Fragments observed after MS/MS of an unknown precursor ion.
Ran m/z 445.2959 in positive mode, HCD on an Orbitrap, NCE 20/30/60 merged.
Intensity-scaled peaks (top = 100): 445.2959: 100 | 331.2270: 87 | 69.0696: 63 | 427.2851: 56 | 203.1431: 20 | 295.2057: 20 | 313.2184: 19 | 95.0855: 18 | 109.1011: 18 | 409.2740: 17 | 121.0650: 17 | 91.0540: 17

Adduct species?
[M+H]+
Neutral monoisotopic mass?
444.2876
Can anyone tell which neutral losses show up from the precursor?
H2O (water) to 427.2851; H4O2 (two waters) to 409.2740
MolecularFormula:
C27H40O5
What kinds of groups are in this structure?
ketone, alcohol, steroid-type tetracycle
Structure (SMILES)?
CC1CCC2(OC1)OC1CC3C4CCC5CC(O)C(O)CC5(C)C4=CC(=O)C3(C)C1C2C
Record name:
9(11)-Dehydromanogenin
